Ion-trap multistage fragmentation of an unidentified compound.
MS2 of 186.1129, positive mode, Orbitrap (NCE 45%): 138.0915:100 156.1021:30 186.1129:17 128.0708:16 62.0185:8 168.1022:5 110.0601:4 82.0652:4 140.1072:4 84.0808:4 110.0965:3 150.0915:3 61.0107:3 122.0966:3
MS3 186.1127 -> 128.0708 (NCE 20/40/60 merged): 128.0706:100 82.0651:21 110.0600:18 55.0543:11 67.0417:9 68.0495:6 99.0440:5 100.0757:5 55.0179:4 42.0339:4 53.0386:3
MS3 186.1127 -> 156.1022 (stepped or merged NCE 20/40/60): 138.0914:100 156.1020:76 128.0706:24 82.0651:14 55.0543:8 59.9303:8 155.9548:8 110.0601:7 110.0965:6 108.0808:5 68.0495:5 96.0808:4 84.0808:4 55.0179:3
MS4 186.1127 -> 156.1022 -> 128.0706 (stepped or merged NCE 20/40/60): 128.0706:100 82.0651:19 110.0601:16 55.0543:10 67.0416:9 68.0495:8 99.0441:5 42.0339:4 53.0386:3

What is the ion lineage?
C9H16NO3+ -(C3H6O)-> C6H10NO2+
C9H16NO3+ -(CH2O)-> C8H14NO2+ -(C2H4)-> C6H10NO2+
Q: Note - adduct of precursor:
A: [M+H]+
Q: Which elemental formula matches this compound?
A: C9H15NO3
Q: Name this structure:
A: prima-1
Q: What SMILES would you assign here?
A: O=C1C2CCN(CC2)C1(CO)CO
